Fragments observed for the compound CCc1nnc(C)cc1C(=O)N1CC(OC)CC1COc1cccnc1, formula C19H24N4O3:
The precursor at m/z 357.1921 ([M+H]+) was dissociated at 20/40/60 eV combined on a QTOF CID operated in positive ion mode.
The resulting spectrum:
77.0392,152  91.0548,88  93.0706,81
149.0714,51 [C8H9N2O+]  262.1558,999 [C14H20N3O2+]  357.1929,91 [C19H25N4O3+]
CCS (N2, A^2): 180.4
